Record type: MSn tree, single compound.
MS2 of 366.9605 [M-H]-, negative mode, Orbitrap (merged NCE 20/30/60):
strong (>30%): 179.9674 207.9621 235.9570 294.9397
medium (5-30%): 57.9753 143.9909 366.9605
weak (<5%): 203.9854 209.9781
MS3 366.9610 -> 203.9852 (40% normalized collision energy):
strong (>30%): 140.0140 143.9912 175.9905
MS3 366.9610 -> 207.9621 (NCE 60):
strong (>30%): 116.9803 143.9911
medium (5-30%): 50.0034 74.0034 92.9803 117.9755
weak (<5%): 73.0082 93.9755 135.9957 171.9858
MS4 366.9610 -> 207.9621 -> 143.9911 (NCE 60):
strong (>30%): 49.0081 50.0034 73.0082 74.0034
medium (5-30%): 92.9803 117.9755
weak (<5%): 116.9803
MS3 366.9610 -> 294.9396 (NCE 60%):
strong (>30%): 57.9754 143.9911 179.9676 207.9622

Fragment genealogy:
C14H8ClN2O4S2- -(C3H4O2)-> C11H4ClN2O2S2-
{"formula": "C14H9ClN2O4S2", "smiles": "O=C(O)CCn1c(O)c(C2=c3cc(Cl)ccc3=NC2=O)sc1=S"}
